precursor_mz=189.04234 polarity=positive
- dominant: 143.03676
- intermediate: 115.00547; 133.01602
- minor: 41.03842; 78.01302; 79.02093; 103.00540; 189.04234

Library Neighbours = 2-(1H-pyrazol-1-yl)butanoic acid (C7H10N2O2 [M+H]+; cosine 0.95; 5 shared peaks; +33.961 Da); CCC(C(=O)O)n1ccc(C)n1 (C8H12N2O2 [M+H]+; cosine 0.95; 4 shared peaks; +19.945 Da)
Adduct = [M+H]+
Formula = C7H9ClN2O2
Fragments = 143.03676 C6H8ClN2+, 133.01602 C4H6ClN2O+, 115.00547 C4H4ClN2+, 103.00540 C3H4ClN2+, 41.03842 C3H5+
Smiles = c1nn(C(CC)C(=O)O)cc1Cl
Instrument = Orbitrap ID-X
Collision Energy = NCE 30%
